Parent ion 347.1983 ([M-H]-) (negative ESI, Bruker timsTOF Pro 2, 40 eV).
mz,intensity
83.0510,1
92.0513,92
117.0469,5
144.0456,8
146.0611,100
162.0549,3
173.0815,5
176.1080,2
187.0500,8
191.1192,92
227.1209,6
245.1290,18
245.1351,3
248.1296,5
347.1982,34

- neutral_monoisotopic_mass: 348.2049
- Determine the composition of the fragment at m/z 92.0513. C6H6N-
- Proposed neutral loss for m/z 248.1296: C5H9NO
- Predicted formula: C19H28N2O4
- Count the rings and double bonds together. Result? 7
- Deduced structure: C(C)(CC)NC(=O)c1ccccc1NC(=O)C(C)OCC1CCCO1
